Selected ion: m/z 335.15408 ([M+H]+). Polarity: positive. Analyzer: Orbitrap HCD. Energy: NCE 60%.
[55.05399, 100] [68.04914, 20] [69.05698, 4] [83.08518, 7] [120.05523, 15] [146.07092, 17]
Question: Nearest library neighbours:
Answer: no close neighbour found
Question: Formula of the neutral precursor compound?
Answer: C16H22N4O2S
Question: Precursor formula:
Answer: C16H23N4O2S+
Question: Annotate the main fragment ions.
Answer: 146.07092 C8H8N3+, 120.05523 C6H6N3+, 83.08518 C6H11+, 68.04914 C4H6N+, 55.05399 C4H7+
Question: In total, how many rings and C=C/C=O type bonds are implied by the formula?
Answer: 8
Question: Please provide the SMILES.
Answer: N#Cc1ccnc(N2CCN(S(=O)(=O)CC3CCCC3)CC2)c1
